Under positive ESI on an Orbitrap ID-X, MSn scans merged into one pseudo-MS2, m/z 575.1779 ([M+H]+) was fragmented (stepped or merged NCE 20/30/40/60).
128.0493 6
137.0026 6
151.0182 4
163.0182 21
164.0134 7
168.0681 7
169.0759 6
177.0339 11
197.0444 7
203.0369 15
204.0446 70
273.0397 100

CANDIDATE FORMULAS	C27H26ClF3N6O3 (-0.1 ppm), C30H27F5N2O2S (-1.2 ppm), C19H27FN10O8S (-2.1 ppm), C19H36Cl2N8O4S2 (+4.9 ppm); 382 CHNOPSFCl formulas within 5 ppm
FORMULA	C27H26ClF3N6O3
GROUPS	ester, primary amine, benzene ring, pyrazole, pyrimidine, trifluoromethyl, aryl chloride
SMILES	CCOC(=O)C(N)Cc1ccc(-c2cc(OC(c3ccc(Cl)cc3-n3ccc(C)n3)C(F)(F)F)nc(N)n2)cc1
NAME	Telotristat ethyl
